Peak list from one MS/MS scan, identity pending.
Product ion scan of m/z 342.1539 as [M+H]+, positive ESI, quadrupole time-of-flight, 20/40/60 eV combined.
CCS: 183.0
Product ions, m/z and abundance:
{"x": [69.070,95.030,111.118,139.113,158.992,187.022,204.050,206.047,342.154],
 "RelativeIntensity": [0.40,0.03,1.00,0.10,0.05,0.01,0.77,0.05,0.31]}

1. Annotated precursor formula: C17H25FNO3S+
2. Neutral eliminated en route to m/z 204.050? C9H14O
3. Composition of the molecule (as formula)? C17H24FNO3S
4. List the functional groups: amide; benzene ring; aryl fluoride
5. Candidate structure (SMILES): C(CS(=O)(=O)c1ccc(F)cc1)NC(=O)C1CCC(C)(C)CC1
